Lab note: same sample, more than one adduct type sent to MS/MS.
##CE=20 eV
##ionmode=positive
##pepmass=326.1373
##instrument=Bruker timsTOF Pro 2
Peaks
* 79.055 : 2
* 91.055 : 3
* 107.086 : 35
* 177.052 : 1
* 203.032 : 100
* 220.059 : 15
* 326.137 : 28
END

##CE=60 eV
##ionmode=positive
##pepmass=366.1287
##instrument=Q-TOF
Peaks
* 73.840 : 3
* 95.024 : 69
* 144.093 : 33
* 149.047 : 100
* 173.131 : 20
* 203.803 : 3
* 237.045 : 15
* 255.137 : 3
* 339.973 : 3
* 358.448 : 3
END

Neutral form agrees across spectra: 343.1406 from 326.1373 as [M+H-H2O]+, 343.1395 from 366.1287 as [M+Na]+.
What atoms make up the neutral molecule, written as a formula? C17H20F3NO3. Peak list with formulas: from the [M+H-H2O]+ precursor, 220.059 C9H9F3NO2+; 203.032 C9H6F3O2+. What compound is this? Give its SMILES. c1cc(OCC(F)(F)F)cc(C(=O)NCC2(C3(O)CCC3)CC2)c1.
